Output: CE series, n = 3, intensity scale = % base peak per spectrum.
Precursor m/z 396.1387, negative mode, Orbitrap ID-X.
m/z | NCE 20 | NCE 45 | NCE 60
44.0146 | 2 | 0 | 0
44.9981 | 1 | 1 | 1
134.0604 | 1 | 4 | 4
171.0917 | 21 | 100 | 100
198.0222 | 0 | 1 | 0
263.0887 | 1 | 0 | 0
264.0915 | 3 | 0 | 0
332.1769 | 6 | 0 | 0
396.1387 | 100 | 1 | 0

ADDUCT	[M-H]-
FORMULA	C21H23N3O3S
SMILES	CC(=O)c1ccc(S(=O)(=O)NCCn2nc(C)c(-c3ccccc3)c2C)cc1
